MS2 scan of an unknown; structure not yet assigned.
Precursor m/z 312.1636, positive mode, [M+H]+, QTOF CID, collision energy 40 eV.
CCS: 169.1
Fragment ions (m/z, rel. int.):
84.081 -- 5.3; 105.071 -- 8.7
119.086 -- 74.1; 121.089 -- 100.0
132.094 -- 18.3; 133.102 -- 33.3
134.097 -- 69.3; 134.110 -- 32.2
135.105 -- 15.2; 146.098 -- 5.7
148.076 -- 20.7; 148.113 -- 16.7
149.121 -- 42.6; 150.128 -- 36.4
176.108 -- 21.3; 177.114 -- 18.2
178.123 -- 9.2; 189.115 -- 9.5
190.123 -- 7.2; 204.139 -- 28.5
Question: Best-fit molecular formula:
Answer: C16H25NO3S
Question: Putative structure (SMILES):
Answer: CCN(C(=O)C(C)S(=O)(=O)C(C)C)c1cc(C)cc(C)c1
